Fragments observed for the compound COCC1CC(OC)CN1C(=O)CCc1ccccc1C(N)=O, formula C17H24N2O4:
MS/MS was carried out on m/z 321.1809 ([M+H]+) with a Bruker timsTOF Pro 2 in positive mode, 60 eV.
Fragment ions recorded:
│ Ion m/z │ Relative intensity │
│ 103.055 │ 100 │
│ 131.050 │ 51 │
│ 77.039 │ 22 │
│ 130.066 │ 21 │
│ 82.066 │ 9 │
│ 114.092 │ 7 │
│ 159.044 │ 7 │
